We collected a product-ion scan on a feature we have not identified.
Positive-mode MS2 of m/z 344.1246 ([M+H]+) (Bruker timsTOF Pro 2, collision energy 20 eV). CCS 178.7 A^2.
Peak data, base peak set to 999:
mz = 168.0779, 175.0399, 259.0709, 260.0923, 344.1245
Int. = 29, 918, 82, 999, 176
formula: C17H17N3O5
smiles: COc1cccc2cc(C(=O)N3CCOCC3c3nnc(C)o3)oc12
